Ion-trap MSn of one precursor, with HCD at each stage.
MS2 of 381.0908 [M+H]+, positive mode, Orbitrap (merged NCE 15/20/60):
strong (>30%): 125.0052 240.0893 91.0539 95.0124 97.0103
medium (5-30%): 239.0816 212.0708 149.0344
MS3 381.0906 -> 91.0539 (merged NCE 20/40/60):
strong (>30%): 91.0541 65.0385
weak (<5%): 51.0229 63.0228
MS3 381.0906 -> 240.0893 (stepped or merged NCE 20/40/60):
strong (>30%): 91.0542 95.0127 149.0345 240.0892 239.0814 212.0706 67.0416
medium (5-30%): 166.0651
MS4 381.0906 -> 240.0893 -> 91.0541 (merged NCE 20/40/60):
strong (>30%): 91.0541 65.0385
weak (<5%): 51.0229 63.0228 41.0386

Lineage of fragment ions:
C20H17N2O4S+ -(C13H10N2O4S)-> C7H7+
C20H17N2O4S+ -(C6H5O2S)-> C14H12N2O2+ -(C7H5N2O2)-> C7H7+
Formula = C20H16N2O4S
Smiles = c1ccc(S(=O)(=O)c2nc(-c3ccco3)oc2NCc2ccccc2)cc1
